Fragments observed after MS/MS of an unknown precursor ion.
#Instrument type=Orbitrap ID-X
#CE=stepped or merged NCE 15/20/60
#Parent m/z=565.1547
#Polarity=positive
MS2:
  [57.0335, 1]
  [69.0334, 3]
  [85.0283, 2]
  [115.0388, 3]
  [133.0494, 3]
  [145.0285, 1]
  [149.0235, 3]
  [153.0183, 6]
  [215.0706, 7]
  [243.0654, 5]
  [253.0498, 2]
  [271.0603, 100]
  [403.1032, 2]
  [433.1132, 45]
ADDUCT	[M+H]+
FORMULA	C26H28O14
SMILES	O=c1c(-c2ccc(O)cc2)coc2cc(OC3OC(COC4OCC(O)(CO)C4O)C(O)C(O)C3O)cc(O)c12
NAME	Ambocin
